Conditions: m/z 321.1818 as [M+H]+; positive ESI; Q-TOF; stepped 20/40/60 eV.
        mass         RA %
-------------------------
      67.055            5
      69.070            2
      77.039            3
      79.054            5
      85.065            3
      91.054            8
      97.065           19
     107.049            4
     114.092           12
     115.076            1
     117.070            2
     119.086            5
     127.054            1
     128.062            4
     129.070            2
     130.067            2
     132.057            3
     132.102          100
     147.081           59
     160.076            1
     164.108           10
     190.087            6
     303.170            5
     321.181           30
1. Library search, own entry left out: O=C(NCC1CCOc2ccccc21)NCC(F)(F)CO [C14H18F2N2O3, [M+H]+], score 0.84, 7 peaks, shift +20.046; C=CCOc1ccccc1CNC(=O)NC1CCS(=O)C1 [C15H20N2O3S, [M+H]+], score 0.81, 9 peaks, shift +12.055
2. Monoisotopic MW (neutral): 320.1736
3. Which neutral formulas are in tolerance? C14H25FN2O5 (-0.7 ppm), C17H30ClFS (+1.4 ppm), C17H24N2O4 (+2.9 ppm), C8H23F3N8S (+8.4 ppm); 27 CHNOPSFCl formulas within 10 ppm
4. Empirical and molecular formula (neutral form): C17H24N2O4
5. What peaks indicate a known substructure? 107.049 = hydroxybenzyl, 91.054 = benzyl/tropylium
6. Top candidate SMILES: O=C(NCCc1ccc2c(c1)CCO2)NCC1(CO)CCOC1
7. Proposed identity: 1-[2-(2,3-dihydro-1-benzofuran-5-yl)ethyl]-3-{[3-(hydroxymethyl)oxolan-3-yl]methyl}urea
